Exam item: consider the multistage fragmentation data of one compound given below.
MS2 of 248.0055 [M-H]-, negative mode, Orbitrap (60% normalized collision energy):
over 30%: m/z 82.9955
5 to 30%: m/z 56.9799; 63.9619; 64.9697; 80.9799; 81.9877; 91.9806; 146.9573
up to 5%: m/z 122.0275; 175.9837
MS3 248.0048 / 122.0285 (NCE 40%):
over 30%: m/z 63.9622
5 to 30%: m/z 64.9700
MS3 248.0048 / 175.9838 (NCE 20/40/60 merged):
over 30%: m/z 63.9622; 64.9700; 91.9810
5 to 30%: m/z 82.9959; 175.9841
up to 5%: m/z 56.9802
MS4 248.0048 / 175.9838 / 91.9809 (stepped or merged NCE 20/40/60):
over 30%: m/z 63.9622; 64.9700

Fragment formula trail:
C8H10NO4S2-, minus C5H2O2S gives C3H8NO2S-
C8H10NO4S2-, minus C3H4O2 gives C5H6NO2S2-, minus C4H4S gives CH2NO2S-
Formula: C8H11NO4S2
Smiles: CCN(C)S(=O)(=O)c1csc(C(=O)O)c1
